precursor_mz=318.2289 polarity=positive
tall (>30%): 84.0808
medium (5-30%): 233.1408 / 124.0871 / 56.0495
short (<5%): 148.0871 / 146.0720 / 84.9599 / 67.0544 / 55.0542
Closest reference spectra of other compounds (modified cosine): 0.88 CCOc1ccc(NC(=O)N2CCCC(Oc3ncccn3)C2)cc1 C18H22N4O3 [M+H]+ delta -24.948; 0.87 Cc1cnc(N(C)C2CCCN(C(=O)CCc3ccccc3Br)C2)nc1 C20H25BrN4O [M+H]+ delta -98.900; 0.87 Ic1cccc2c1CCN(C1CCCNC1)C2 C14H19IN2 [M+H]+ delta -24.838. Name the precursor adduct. [M+H]+. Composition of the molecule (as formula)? C17H27N5O. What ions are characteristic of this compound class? 84.0808 = tetrahydropyridinium (piperidine type). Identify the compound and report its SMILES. Cc1cnc(N(C)C2CCCN(C(=O)NC3CCCC3)C2)nc1. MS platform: Orbitrap ID-X. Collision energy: NCE 60.
